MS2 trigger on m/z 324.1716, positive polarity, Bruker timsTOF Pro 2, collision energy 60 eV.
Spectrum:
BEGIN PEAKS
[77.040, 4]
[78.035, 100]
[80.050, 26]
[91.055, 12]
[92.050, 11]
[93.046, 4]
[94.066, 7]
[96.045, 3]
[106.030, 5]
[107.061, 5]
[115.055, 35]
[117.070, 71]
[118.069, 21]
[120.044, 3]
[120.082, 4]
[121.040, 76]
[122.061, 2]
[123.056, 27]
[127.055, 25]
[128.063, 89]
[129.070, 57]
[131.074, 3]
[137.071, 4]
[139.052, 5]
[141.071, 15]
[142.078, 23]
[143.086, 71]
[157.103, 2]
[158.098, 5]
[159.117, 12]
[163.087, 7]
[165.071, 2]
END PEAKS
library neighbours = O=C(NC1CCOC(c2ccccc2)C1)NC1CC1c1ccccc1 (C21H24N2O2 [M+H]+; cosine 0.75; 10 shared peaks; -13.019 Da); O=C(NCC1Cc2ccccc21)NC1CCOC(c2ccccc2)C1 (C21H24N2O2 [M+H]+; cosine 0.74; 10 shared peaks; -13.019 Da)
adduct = [M+H]+
formula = C19H21N3O2
smiles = NC(=O)c1ccc(C(=O)NC2CCc3ccc(C(C)C)cc32)cn1
